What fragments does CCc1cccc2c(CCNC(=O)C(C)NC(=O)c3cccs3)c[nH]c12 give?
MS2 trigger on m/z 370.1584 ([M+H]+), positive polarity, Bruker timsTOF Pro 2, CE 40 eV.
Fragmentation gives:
medium (5-30%):
143.0738 [C10H9N+]; 144.0815 [C10H10N+]; 154.0328 [C7H8NOS+]
strong (above 30% of base peak):
110.9906 [C5H3OS+]; 172.1131 [C12H14N+]
